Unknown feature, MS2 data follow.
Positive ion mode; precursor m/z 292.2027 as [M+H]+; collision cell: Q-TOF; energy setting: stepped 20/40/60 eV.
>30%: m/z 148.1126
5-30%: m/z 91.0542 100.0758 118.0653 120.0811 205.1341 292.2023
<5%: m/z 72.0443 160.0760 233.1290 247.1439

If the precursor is [M+H]+, then M = 292.2027 - 1.0073 = 291.1954 Da.
Searched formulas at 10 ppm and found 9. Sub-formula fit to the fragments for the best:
C16H25N3O2 +2.6 ppm, 100%
C11H26ClN7 +5.5 ppm, 8%
C9H22FN9O +7.9 ppm, 80%
Result: C16H25N3O2 explains the most MS/MS signal at +2.6 ppm, RDBE 6.
Here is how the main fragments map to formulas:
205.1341 C12H17N2O+, loss of C4H9NO
148.1126 C10H14N+, loss of C6H12N2O2
120.0811 C8H10N+, loss of C8H16N2O2
118.0653 C8H8N+, loss of C8H18N2O2
100.0758 C5H10NO+, loss of C11H16N2O
91.0542 C7H7+, loss of C9H19N3O2; benzyl/tropylium
72.0443 C3H6NO+, loss of C13H20N2O
Conclusion: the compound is CCN(C)C(C(=O)NCCC(=O)N(C)C)c1ccccc1, formula C16H25N3O2.
Isomers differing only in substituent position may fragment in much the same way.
